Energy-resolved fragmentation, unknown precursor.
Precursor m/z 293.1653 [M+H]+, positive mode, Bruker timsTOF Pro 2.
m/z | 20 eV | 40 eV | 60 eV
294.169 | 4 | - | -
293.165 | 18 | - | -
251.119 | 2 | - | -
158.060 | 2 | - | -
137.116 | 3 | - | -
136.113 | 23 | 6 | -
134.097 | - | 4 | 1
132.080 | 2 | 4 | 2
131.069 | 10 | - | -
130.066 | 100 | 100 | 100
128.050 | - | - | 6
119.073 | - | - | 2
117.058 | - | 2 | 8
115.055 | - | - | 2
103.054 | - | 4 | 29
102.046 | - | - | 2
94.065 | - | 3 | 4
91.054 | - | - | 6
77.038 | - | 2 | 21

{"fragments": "136.113 C9H14N+; 130.066 C9H8N+; 103.054 C8H7+; 77.038 C6H5+", "formula": "C19H20N2O", "smiles": "CC(C)c1ccc(NC(=O)Cc2c[nH]c3ccccc23)cc1"}
